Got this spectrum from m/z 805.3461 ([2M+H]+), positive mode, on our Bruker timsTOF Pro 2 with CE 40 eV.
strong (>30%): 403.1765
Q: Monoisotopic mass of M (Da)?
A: 402.1692
Q: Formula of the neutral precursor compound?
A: C23H22N4O3
Q: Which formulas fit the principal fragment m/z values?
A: 403.1765 C23H23N4O3+
